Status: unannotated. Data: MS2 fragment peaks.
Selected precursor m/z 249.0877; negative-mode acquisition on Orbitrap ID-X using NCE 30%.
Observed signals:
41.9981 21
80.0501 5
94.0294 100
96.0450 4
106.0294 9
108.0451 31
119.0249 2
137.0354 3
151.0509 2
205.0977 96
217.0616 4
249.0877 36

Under [M-H]-, neutral M equals 249.0877 + 1.0073 = 250.0950 Da.
Q: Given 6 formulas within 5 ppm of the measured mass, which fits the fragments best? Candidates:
C10H16F2N2OS -0.7 ppm, 63%
C12H14N2O4 -1.5 ppm, 100%
C7H15ClN6O2 +1.9 ppm, 58%
In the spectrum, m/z 205.0977 is attributed to C11H13N2O2- from C12H14N2O4, which C10H16F2N2OS cannot reproduce.
Record: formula C12H14N2O4; mass accuracy -1.5 ppm; RDBE 7; chosen by fragment support.
The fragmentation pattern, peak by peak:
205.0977 C11H13N2O2-, loss of carbon dioxide (CO2)
108.0451 C6H6NO-, loss of C6H7NO3
106.0294 C6H4NO-, loss of C6H9NO3
94.0294 C5H4NO-, loss of C7H9NO3
41.9981 CNO-, loss of C11H13NO3; cyanate
Rough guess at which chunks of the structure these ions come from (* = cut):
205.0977 *C1CCN(C(=O)c2cccnc2OC)C1
108.0451 *c1cccnc1OC
106.0294 *c1cccnc1OC
94.0294 *Oc1ncccc1*
Formula C12H14N2O4 - structure COc1ncccc1C(=O)N1CCC(C(=O)O)C1.
